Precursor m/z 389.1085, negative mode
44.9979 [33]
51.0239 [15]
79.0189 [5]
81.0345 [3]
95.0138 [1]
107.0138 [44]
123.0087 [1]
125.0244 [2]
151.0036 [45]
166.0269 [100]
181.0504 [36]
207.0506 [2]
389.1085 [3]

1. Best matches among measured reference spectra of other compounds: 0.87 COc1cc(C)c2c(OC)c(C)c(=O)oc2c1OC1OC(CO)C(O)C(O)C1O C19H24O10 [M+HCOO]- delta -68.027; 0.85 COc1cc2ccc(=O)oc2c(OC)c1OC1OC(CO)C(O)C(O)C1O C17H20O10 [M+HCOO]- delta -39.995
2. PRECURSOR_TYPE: [M+HCOO]-
3. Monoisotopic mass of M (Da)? 344.1107
4. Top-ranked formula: C15H20O9
5. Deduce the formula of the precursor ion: C16H21O11-
6. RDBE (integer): 6
7. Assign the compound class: Phenylpropanoids and polyketides > Tannins
8. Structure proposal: COC(=O)c1ccc(OC2OC(CO)C(O)C(O)C2O)c(OC)c1
9. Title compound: Methyl vanillate glucoside
10. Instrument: Orbitrap ID-X, MSn scans merged into one pseudo-MS2
11. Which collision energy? merged NCE 15/20/40/60
